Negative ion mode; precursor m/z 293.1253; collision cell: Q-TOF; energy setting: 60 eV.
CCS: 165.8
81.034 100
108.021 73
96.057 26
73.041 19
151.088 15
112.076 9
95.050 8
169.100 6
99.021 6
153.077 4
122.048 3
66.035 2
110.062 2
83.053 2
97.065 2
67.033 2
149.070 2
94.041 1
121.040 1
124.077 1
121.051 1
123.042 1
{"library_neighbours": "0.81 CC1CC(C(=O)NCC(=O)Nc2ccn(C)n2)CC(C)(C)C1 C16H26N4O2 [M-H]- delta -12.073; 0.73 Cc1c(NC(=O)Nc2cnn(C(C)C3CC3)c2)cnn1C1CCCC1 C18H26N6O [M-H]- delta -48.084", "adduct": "[M-H]-", "candidate_formulas": "C13H18N4O4 (-0.8 ppm), C15H25Cl2F (+2.9 ppm), C8H18F4N4O3 (+3.6 ppm), C10H19FN4O5 (-4.7 ppm), C9H14N10O2 (+8.4 ppm); 23 CHNOPSFCl formulas within 10 ppm", "formula": "C13H18N4O4", "fragments": "108.021 C4H2N3O-, 96.057 C4H6N3-, 81.034 C5H5O-", "smiles": "O=C(O)Cn1ccc(NC(=O)CN2CCCCCC2=O)n1"}
